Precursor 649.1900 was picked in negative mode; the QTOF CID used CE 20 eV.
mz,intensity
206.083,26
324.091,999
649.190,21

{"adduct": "[2M-H]-", "formula": "C15H19NO5S", "fragments": "324.091 C15H18NO5S-", "rdbe": "7", "smiles": "CCCN(C(=O)c1cccc(C(=O)O)c1)C1CCS(=O)(=O)C1"}
